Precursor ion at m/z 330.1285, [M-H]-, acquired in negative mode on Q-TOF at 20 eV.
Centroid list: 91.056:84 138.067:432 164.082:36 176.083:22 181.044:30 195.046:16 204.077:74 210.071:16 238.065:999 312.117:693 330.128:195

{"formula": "C17H21N3O2S", "groups": "amide; alcohol; aniline nitrogen; benzene ring; pyrrolidine; thiazole", "smiles": "C(c1ccccc1)C(O)CNC(=O)C1CCCN1c1nccs1", "name": "N-(2-hydroxy-3-phenylpropyl)-1-(1,3-thiazol-2-yl)pyrrolidine-2-carboxamide"}
